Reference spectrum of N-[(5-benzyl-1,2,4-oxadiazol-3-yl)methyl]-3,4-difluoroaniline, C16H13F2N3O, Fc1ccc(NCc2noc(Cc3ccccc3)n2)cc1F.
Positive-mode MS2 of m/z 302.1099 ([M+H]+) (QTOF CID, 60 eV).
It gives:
mz,intensity,formula
91.054,100,C7H7+
113.020,13,C6H3F2+
129.039,25,C6H5F2N+
137.052,15,
140.031,14,C7H4F2N+
142.047,9,C7H6F2N+
147.035,8,
155.042,20,
CCS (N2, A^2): 170.2
